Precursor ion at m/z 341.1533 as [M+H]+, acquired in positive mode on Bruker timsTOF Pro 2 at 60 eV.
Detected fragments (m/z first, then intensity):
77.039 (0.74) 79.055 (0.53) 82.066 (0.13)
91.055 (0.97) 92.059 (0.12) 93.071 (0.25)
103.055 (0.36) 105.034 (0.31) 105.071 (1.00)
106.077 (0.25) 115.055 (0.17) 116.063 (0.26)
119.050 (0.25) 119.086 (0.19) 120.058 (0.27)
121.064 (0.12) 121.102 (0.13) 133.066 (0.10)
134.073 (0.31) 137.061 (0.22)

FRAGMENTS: 105.071 C8H9+; 91.055 C7H7+; 77.039 C6H5+
FORMULA: C16H24N2O4S
SMILES: c1(C)c(OCC)ccc(S(=O)(=O)N2CCC(C(N)=O)CC2)c1C
